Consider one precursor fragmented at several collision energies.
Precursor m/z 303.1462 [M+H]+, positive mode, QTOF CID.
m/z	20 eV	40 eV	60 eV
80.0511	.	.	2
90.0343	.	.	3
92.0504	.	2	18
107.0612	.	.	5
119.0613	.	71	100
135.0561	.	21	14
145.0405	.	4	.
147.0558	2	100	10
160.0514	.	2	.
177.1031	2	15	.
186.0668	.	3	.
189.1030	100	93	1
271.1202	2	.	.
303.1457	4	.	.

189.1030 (C11H13N2O+) is most intense at low collision energy but is overtaken by 119.0613 (C7H7N2+) at high collision energy.
Q: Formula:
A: C15H18N4O3
Q: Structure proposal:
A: CCCn1c(=O)n(Cc2nc(COC)no2)c2ccccc21
